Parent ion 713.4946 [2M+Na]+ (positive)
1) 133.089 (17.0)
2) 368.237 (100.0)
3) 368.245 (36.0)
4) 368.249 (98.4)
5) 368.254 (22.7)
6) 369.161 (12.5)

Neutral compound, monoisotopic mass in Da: 345.2529. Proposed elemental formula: C19H31N5O. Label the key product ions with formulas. 133.089 C9H11N+. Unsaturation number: 7. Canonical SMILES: Cc1cc(N2CCCC(NC(=O)N3CCC4CCCCC43)C2)n(C)n1. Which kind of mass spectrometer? Bruker timsTOF Pro 2. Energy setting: 40 eV. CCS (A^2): 263.4.
